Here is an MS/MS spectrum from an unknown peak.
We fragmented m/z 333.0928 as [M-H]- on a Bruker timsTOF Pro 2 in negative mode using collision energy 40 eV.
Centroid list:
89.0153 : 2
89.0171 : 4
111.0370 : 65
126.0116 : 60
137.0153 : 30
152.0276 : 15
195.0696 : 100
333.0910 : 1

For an [M-H]- ion, the uncharged species has mass 333.0928 + 1.0073 = 334.1001 Da.
Mass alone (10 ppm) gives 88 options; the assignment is C16H16ClFN4O, error +1.2 ppm, RDBE 10.
Reading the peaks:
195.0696 C10H12ClN2-, loss of C6H3FN2O
152.0276 C8H7ClN-, loss of C8H8FN3O
137.0153 C6H2FN2O-, loss of C10H13ClN2
126.0116 C6H5ClN-, loss of C10H10FN3O
111.0370 C5H4FN2-, loss of C11H11ClN2O
Fragment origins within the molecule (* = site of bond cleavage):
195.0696 *N1CCN(c2cccc(Cl)c2)CC1
137.0153 *C(=O)Nc1ccncc1F
126.0116 *N(*)c1cccc(Cl)c1
111.0370 *Nc1ccncc1F
Assigned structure c1(NC(=O)N2CCN(c3cccc(Cl)c3)CC2)ccncc1F; molecular formula C16H16ClFN4O.
